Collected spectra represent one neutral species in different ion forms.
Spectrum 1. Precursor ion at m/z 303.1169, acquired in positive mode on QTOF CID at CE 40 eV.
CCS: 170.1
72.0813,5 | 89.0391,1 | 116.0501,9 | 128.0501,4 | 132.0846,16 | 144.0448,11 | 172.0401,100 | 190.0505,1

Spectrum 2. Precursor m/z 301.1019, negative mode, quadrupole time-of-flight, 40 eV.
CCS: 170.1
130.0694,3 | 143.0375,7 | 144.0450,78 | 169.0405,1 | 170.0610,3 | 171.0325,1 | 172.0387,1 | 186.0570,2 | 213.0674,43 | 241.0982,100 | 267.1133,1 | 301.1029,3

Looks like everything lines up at 302.1096 from 303.1169 as [M+H]+; 302.1092 from 301.1019 as [M-H]- neutral.
MolecularFormula: C16H18N2O2S
Fragment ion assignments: from the [M+H]+ precursor, 172.0401 C10H6NO2+, 144.0448 C9H6NO+, 132.0846 C6H14NS+, 116.0501 C8H6N+, 72.0813 C4H10N+
Identify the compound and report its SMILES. CC1(C)CN(C(=O)c2c[nH]c3ccccc3c2=O)CCS1
